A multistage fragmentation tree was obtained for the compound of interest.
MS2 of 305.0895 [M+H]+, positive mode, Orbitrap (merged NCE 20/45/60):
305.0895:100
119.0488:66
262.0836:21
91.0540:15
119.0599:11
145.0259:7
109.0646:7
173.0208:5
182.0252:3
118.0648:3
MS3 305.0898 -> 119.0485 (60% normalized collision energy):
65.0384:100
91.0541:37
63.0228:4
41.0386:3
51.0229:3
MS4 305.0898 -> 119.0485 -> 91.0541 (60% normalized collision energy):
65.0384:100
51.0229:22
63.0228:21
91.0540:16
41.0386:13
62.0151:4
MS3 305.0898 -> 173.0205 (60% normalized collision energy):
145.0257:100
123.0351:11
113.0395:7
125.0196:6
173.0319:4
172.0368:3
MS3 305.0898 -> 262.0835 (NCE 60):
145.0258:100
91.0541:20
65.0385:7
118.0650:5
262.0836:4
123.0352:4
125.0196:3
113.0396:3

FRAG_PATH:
C16H12F3N2O+ -(CHNO)-> C15H11F3N+
What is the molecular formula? C16H11F3N2O
Putative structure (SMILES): Cc1ccc(-c2nnc(-c3ccc(C(F)(F)F)cc3)o2)cc1
Name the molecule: 2-(4-methylphenyl)-5-[4-(trifluoromethyl)phenyl]-1,3,4-oxadiazole
